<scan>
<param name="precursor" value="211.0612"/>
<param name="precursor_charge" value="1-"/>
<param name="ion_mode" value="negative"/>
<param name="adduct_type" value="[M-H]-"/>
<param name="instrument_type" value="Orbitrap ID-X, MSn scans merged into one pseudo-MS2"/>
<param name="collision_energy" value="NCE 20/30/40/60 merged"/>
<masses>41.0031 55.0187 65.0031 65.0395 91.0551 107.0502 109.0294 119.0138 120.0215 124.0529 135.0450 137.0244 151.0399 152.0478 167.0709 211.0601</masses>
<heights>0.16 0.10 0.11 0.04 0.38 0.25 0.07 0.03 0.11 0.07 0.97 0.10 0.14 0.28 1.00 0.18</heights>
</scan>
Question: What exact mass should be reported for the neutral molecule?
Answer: 212.0685
Question: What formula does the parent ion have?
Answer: C10H11O5-
Question: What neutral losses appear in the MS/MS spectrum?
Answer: CO2 (carbon dioxide) to 167.0709
Question: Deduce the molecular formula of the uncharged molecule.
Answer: C10H12O5
Question: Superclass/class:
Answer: Pyrans / Pyranones and derivatives
Question: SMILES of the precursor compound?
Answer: COc1cc(C(C)CC(=O)O)oc(=O)c1
